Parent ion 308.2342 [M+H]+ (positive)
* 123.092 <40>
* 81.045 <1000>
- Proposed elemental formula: C17H29N3O2
- Top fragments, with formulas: 123.092 C7H11N2+; 81.045 C4H5N2+
- Substructures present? alcohol, tertiary amine, piperidine, pyrazole
- Compound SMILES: CC(C)n1ccc(CN2CC3(CCOCC3)CCC2CO)n1
- Proper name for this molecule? (2-{[1-(propan-2-yl)-1H-pyrazol-3-yl]methyl}-9-oxa-2-azaspiro[5.5]undecan-3-yl)methanol
- Which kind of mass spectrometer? Bruker timsTOF Pro 2
- CE: 60 eV
- CCS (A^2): 173.2
